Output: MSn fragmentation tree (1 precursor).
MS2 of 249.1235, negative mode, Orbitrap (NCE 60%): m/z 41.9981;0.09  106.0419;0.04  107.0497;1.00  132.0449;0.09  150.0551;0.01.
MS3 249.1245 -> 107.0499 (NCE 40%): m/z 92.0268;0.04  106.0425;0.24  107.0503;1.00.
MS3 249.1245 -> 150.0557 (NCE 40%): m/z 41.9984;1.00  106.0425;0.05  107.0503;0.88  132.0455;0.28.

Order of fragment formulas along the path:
C13H17N2O3- -(C6H10N2O2)-> C7H7O-
C13H17N2O3- -(C5H9NO)-> C8H8NO2-
adduct: [M-H]-
formula: C13H18N2O3
smiles: Cc1cc(C(=O)NCCCCC(N)=O)ccc1O
